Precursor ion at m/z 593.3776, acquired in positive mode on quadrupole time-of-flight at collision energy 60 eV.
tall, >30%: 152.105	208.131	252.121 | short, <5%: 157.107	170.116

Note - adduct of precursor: [2M+Na]+. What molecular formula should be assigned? C15H27NO4. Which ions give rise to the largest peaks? 252.121 C11H19NNaO4+, 208.131 C10H19NNaO2+, 152.105 C7H15NNaO+. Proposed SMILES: CC(C)(C)OC(=O)C(C)C(=O)N1CCC(C)C(OC)C1.
